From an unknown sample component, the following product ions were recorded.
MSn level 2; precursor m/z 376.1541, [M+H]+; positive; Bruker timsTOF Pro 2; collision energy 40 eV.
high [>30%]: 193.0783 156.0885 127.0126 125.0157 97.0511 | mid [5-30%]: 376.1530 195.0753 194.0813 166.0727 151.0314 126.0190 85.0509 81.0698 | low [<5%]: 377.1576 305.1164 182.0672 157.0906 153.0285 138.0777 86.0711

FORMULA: C18H22ClN5O2
SMILES: O=C(Cn1cnc(NC(=O)C2(c3cccc(Cl)c3)CCCCC2)n1)NC
NAME: 1-(3-chlorophenyl)-N-{1-[(methylcarbamoyl)methyl]-1H-1,2,4-triazol-3-yl}cyclohexane-1-carboxamide
